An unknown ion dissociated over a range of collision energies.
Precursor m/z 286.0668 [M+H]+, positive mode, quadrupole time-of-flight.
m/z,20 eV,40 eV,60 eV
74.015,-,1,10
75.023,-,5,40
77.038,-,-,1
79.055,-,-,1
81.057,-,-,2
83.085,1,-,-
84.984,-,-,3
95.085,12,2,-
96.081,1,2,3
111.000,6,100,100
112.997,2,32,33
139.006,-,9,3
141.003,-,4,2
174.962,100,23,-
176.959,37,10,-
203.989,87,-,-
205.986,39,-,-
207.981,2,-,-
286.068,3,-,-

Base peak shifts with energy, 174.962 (C6H4ClO2S+) first, then 111.000 (C6H4Cl+) at the top of the ramp.
Assigned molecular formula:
C13H16ClNO2S
Write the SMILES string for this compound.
CC1=C(C)CN(S(=O)(=O)c2ccc(Cl)cc2)CC1
State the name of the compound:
1-(4-chlorobenzenesulfonyl)-4,5-dimethyl-1,2,3,6-tetrahydropyridine
